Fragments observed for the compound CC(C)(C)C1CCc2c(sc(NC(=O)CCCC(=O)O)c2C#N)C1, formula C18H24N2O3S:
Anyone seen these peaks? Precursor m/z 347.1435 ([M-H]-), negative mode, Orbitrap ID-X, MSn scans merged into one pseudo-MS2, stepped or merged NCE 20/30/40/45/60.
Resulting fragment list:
149.030  100.0 / 206.101  24.5 / 148.023  10.5 / 69.035  10.5 / 41.003  10.3 / 122.020  8.5 / 347.142  5.5 / 94.984  4.8 / 233.111  4.5 / 56.980  2.4
